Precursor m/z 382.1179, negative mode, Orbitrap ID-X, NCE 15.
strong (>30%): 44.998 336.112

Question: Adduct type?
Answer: [M+HCOO]-
Question: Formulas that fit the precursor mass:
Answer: C9H19F4N5O2S (+0.4 ppm), C16H20ClN3O3 (+1.1 ppm), C11H23ClF3N3OS (-1.6 ppm), C12H24ClF3NO2P (+3.5 ppm), C11H20ClF4N3O2 (+5.0 ppm); 30 CHNOPSFCl formulas within 5 ppm
Question: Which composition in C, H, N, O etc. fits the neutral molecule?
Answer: C16H20ClN3O3
Question: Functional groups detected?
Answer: amide, alcohol, urea, benzene ring, piperidine, aryl chloride
Question: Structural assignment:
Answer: c1(Cl)ccc(N2CCNC2=O)cc1C(=O)N1CCC(C)C(O)C1
